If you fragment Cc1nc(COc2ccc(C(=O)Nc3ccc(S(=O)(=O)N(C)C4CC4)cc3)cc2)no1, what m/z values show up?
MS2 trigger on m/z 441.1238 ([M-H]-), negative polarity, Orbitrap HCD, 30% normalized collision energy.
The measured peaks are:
+++, over 30%: 343.0755 344.0833
++, 5 to 30%: 225.0699 307.0956 345.0913 441.1248
+, up to 5%: 83.0245 93.0339 211.0626
